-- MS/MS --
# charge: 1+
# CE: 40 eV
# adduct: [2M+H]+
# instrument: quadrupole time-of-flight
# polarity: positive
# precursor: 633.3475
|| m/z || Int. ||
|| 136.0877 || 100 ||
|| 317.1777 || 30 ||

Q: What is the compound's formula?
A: C17H21FN4O
Q: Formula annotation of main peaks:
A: 317.1777 C17H22FN4O+
Q: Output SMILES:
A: CCN(Cc1cccc(F)c1)C(=O)C1NCCc2c1cnn2C
